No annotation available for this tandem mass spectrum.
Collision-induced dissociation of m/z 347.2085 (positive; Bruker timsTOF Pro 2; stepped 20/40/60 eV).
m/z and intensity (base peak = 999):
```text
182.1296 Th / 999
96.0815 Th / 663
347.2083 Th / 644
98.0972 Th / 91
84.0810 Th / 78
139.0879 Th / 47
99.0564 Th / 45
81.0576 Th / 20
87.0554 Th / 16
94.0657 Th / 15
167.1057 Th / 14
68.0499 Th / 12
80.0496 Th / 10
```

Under [M+H]+, neutral M equals 347.2085 - 1.0073 = 346.2012 Da.
Elemental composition C18H26N4O3 (+2.1 ppm, RDBE 8), picked from 28 formulas within 10 ppm.
Fragment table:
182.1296 C9H16N3O+, loss of C9H11NO2
139.0879 C7H11N2O+, loss of C11H16N2O2
99.0564 C4H7N2O+, loss of C14H20N2O2
98.0972 C6H12N+, loss of C12H15N3O3
96.0815 C6H10N+, loss of C12H17N3O3
84.0810 C5H10N+, loss of C13H17N3O3; tetrahydropyridinium (piperidine type)
Substructure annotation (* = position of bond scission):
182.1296 *CN1CCCC(N2CCNC2=O)C1
99.0564 *C(*)N1CCNC1=O
98.0972 *CN1CCCC(*)C1
96.0815 *CN1CCCC(*)C1
We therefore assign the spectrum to COc1ccccc1NC(=O)CCN1CCCC(N2CCNC2=O)C1, a compound of formula C18H26N4O3.
